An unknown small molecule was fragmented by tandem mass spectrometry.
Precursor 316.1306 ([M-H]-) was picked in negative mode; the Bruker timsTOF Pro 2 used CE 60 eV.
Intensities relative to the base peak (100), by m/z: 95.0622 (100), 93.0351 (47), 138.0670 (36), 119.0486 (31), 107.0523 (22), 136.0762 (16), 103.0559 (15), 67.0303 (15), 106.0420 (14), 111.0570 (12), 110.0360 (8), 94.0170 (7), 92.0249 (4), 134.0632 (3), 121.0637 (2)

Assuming [M-H]-, what neutral mass results? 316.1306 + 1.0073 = 317.1379 Da.
Candidate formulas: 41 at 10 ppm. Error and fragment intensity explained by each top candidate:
C16H19N3O4 +1.0 ppm, 100%
C13H20FN3O5 -2.6 ppm, 100%
C10H20N7O3P +4.3 ppm, 100%
C9H16FN9O3 +5.9 ppm, 100%
Tie-break: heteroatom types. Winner C16H19N3O4 (+1.0 ppm, RDBE 9); runner-up C13H20FN3O5 needs more element kinds.
Diagnostic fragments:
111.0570 C5H7N2O-, loss of C11H11NO3
107.0523 C7H7O-, loss of C9H11N3O3
106.0420 C5H4N3-, loss of C11H14O4
103.0559 C8H7-, loss of C8H11N3O4
95.0622 C5H7N2-, loss of C11H11NO4
93.0351 C6H5O-, loss of C10H13N3O3
67.0303 C3H3N2-, loss of C13H15NO4
Substructures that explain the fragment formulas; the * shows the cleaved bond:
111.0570 *Cn1cc(C(*)=O)cn1
103.0559 *CCc1ccc(*)cc1
95.0622 *c1cnn(CC)c1
93.0351 *Oc1ccc(*)cc1
Identified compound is 2-(4-{2-[(1-ethyl-1H-pyrazol-4-yl)formamido]ethyl}phenoxy)acetic acid; C16H19N3O4; CCn1cc(C(=O)NCCc2ccc(OCC(=O)O)cc2)cn1
